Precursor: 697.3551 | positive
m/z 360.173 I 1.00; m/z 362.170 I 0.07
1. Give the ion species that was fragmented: [2M+Na]+
2. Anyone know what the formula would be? C17H27N3O2S
3. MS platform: Bruker timsTOF Pro 2
4. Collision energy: 20 eV
5. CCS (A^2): 269.7
